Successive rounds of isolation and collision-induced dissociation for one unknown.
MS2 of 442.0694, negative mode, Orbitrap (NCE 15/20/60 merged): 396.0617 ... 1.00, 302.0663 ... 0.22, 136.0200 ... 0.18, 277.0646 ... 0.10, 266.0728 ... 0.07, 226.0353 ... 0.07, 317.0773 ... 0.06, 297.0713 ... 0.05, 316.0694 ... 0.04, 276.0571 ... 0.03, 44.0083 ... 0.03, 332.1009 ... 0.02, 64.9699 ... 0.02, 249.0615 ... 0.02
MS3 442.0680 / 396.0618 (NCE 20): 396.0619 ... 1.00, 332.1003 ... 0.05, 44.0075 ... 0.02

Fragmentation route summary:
C18H15F3N3O5S-, minus CH2O2 gives C17H13F3N3O3S-
{"adduct": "[M+HCOO]-", "formula": "C17H14F3N3O3S", "smiles": "COc1ccc(-c2cc(C(F)F)nn2-c2ccc(S(N)(=O)=O)cc2)cc1F", "name": "Deracoxib"}
